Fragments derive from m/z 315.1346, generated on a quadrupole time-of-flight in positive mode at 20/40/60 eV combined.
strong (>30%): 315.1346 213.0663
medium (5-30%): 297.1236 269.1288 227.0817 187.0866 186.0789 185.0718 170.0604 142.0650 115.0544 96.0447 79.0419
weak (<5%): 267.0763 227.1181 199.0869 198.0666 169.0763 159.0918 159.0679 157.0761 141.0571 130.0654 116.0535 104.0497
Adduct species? [M+H]+
Elemental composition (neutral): C17H18N2O4
Top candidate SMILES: CC(C)(CC(=O)Nc1cccc(Oc2ccncc2)c1)C(=O)O
